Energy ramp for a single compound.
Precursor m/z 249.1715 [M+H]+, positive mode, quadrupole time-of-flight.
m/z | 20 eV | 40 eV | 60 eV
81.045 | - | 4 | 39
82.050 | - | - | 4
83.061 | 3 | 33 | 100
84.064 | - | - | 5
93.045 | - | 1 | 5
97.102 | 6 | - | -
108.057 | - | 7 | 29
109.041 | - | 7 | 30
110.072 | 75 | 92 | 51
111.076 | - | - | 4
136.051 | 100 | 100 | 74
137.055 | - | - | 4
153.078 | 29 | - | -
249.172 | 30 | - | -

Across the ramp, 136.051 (C6H6N3O+) is the base peak at the low end and 83.061 (C4H7N2+) at the high end.
Annotated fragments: 153.078 C6H9N4O+, 136.051 C6H6N3O+, 110.072 C5H8N3+, 108.057 C5H6N3+, 83.061 C4H7N2+, 81.045 C4H5N2+
Candidate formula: C13H20N4O
Structure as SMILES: Cc1ncc(NC(=O)NC(C)(C)C2CCC2)cn1
